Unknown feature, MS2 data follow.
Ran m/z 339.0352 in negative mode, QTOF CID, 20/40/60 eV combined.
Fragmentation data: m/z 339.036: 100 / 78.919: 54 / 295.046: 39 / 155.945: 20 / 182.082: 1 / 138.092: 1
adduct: [M-H]-
neutral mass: 340.0423
precursor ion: C14H16BrN2O3-
fragments: 295.046 C13H16BrN2O-; 155.945 C5H3BrN-; 78.919 Br-
neutral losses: CO2 (carbon dioxide) to 295.046
diagnostic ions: 78.919 = bromide
formula: C14H17BrN2O3
rdbe: 7
groups: carboxylic acid; amide; pyridine; piperidine; aryl bromide
smiles: O=C(O)CCC1CCCCN1C(=O)c1cncc(Br)c1
